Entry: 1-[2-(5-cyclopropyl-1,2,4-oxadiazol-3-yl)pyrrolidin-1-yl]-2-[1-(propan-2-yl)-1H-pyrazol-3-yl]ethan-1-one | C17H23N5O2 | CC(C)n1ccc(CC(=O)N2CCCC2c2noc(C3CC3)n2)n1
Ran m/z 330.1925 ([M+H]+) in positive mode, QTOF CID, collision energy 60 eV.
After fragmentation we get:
70.0655:47.2
81.0451:100.0
109.0404:13.7
123.0924:10.9
CCS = 183.1
